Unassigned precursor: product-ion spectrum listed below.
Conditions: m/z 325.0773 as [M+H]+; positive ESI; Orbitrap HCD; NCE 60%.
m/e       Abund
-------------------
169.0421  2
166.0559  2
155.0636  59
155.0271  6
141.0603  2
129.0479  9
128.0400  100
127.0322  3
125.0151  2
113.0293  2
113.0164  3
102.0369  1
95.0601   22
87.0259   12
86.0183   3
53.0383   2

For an [M+H]+ ion, the uncharged species has mass 325.0773 - 1.0073 = 324.0700 Da.
Taking C15H17ClN2O2S from the 48 candidates at 5 ppm (+0.3 ppm error, RDBE 8).
Given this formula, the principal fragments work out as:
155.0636 C7H11N2S+, loss of C8H7ClO2
155.0271 C6H7N2OS+, loss of C9H11ClO
129.0479 C5H9N2S+, loss of C10H9ClO2
128.0400 C5H8N2S+, loss of C10H10ClO2
127.0322 C5H7N2S+, loss of C10H11ClO2
113.0164 C4H5N2S+, loss of C11H13ClO2
Formula C15H17ClN2O2S - structure Cc1cc(Cl)ccc1OC(C)C(=O)Nc1nc(C)c(C)s1.
